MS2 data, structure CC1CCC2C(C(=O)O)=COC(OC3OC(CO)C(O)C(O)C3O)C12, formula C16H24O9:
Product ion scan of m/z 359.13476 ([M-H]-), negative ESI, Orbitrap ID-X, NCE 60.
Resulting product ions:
41.00292 11 C2HO-
43.01856 11 C2H3O-
44.99786 2 CHO2-
55.01860 2 C3H3O-
57.03415 2 C3H5O-
59.01344 83 C2H3O2-
71.01344 28 C3H3O2-
85.02909 6 C4H5O2-
87.00841 4 C3H3O3-
89.02398 7 C3H5O3-
93.03416 4 C6H5O-
95.01336 3 C5H3O2-
101.02404 4 C4H5O3-
109.06553 10 C7H9O-
113.02411 3 C5H5O3-
117.07076 3 C9H9-
135.08113 100 C9H11O-
153.09151 5 C9H13O2-
